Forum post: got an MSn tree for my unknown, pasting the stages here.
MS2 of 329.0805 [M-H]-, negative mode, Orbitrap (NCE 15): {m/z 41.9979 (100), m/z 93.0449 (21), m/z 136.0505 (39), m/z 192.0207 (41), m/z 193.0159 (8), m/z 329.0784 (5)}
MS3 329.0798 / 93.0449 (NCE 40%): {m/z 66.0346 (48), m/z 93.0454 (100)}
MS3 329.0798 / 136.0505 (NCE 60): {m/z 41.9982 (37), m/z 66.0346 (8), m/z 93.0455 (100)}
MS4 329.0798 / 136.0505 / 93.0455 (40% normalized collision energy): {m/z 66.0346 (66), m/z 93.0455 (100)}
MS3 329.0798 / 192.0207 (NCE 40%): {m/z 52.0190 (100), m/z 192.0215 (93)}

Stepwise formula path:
C16H14ClN4O2-, minus C11H9ClN2O2 gives C5H5N2-
Formula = C16H15ClN4O2
Smiles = O=C(Nc1cccnc1)NC1CC(=O)N(c2ccc(Cl)cc2)C1
